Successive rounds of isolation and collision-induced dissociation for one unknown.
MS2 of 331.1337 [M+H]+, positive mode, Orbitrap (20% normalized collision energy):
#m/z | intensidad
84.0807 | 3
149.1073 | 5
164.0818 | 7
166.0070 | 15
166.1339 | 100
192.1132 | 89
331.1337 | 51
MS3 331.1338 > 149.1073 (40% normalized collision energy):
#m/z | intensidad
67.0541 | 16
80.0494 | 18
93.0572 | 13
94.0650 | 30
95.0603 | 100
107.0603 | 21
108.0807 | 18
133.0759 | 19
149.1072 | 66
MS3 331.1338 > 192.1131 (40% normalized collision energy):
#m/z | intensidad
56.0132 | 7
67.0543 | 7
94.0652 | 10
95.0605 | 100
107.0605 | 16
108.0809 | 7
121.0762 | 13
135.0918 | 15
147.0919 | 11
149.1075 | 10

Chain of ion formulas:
C15H19N6OS+ -(C6H6N4OS)-> C9H13N2+
C15H19N6OS+ -(C5H5N3S)-> C10H14N3O+
formula: C15H18N6OS
smiles: Cc1nsc(NC(=O)N2CCC(c3cnn(C)c3)CC2)c1C#N
